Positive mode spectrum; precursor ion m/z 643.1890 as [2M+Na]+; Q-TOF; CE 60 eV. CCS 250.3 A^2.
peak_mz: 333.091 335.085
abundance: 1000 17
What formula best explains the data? C14H16ClFN4O
